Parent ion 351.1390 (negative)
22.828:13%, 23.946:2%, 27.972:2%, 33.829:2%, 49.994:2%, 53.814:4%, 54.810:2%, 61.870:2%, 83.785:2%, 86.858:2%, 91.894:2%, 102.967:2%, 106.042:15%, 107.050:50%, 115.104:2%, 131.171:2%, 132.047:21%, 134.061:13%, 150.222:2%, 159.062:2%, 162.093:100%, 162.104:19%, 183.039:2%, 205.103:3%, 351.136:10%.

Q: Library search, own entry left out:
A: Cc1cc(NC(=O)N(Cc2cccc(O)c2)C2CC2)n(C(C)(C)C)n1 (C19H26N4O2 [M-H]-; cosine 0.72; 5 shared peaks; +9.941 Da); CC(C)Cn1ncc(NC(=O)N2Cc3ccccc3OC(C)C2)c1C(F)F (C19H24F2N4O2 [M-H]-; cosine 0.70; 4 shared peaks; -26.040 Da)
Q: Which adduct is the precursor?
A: [M-H]-
Q: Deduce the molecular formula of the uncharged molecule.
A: C17H24N2O4S
Q: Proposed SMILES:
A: Cc1cccc2c1OCCC2NC(=O)NC1CCC(C)S(=O)(=O)C1
Q: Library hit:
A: 3-(6-methyl-1,1-dioxo-1lambda6-thian-3-yl)-1-[(4R)-8-methyl-3,4-dihydro-2H-1-benzopyran-4-yl]urea
Q: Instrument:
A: Bruker timsTOF Pro 2
Q: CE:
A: 20/40/60 eV combined
Q: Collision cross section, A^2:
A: 189.6
